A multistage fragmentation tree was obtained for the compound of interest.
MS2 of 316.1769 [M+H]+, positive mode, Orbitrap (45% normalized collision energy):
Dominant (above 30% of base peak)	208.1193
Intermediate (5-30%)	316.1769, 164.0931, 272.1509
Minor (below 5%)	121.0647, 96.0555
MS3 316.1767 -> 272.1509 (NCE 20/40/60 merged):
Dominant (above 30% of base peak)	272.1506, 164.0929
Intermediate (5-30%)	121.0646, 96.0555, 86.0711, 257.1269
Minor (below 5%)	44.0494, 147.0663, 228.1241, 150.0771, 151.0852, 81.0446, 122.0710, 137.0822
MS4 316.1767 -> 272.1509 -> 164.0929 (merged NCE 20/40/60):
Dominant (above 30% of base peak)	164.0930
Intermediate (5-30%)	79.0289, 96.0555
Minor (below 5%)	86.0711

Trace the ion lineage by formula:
C16H22N5O2+ -(C2H4O)-> C14H18N5O+ -(C7H8O)-> C7H10N5+
Formula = C16H21N5O2
Smiles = C1COCCN1c1nc(N)c(Cc2ccc(OC)cc2)c(N)n1
